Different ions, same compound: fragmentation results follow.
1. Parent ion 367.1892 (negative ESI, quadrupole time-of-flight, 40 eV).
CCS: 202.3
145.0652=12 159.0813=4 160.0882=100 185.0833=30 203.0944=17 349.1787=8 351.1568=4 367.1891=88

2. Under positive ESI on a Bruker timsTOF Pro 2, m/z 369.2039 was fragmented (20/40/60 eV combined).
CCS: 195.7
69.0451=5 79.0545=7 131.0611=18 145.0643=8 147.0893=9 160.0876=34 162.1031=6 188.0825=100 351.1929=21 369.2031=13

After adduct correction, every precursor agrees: 368.1965 from 367.1892 as [M-H]-, 368.1966 from 369.2039 as [M+H]+.
Anyone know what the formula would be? C19H24N6O2
Formula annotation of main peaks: from the [M-H]- precursor, 351.1568 C18H19N6O2-; 349.1787 C19H21N6O-; 203.0944 C10H11N4O-; 185.0833 C10H9N4-; 160.0882 C9H10N3-
Proposed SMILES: CN(C)c1nc2cc(C(=O)NC3CC(Cn4cccn4)CC3O)ccc2[nH]1
